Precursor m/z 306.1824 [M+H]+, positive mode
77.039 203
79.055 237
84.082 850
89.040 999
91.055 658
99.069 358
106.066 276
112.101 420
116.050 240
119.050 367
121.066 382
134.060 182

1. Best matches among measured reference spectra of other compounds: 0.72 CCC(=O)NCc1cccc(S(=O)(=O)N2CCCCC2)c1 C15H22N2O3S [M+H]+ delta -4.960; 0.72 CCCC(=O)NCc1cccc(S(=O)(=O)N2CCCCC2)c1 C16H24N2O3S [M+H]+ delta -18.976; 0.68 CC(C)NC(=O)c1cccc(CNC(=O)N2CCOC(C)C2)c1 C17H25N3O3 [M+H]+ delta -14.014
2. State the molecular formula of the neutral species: C16H23N3O3
3. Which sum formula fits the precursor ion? C16H24N3O3+
4. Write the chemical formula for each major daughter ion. 91.055 C7H7+, 89.040 C7H5+, 84.082 C5H10N+
5. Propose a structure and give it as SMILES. CC1CN(C(=O)COc2ccc(CC(N)=O)cc2)CC(C)N1
6. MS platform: Bruker timsTOF Pro 2
7. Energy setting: 60 eV
